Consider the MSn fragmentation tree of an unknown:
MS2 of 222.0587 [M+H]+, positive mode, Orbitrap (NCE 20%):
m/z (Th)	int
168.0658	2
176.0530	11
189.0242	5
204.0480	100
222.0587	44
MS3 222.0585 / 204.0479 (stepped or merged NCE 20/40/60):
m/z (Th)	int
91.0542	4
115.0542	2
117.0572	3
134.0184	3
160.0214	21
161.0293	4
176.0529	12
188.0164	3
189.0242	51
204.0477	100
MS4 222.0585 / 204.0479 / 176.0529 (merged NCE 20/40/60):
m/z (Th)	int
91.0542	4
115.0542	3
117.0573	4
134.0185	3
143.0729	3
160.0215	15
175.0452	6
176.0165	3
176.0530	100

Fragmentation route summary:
C11H12NO2S+, minus H2O gives C11H10NOS+, minus CO gives C10H10NS+
- MolecularFormula: C11H11NO2S
- Output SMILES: Cc1ccc(C)n1-c1ccsc1C(=O)O
